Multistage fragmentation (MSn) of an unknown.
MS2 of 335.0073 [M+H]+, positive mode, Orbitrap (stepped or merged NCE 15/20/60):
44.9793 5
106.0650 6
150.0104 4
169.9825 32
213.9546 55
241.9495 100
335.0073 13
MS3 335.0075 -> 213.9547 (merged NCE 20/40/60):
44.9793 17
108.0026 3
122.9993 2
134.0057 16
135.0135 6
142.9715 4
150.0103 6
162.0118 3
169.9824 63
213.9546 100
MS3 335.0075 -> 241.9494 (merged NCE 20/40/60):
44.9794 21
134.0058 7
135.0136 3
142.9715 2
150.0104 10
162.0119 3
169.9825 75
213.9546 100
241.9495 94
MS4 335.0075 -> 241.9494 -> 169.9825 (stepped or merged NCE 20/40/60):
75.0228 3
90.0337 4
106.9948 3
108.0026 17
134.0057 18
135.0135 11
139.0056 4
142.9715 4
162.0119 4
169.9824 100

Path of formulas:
C15H12ClN2OS2+ -(C7H7NO)-> C8H5ClNS2+
C15H12ClN2OS2+ -(C6H7N)-> C9H5ClNOS2+ -(C2OS)-> C7H5ClNS+
Q: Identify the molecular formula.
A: C15H11ClN2OS2
Q: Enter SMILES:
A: O=C(CSc1nc2cc(Cl)ccc2s1)Nc1ccccc1
Q: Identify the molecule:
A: 2-[(5-chloro-1,3-benzothiazol-2-yl)sulfanyl]-N-phenylacetamide
